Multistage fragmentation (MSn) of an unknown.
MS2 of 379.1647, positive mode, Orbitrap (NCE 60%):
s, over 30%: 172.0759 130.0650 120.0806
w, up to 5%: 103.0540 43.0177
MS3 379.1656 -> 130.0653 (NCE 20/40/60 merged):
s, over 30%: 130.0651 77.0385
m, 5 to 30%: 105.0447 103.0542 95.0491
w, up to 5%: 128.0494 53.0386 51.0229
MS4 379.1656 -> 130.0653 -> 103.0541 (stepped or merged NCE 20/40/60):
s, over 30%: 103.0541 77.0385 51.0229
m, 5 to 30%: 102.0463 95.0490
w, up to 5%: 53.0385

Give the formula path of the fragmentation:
C22H23N2O4+ -(C13H15NO4)-> C9H8N+ -(CHN)-> C8H7+
Note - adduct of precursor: [M+H]+
Composition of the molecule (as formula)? C22H22N2O4
Predicted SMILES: C(=O)(CCn1cc(C(C)=O)c2ccccc21)NC(Cc1ccccc1)C(=O)O
What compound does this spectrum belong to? EiM08-13451
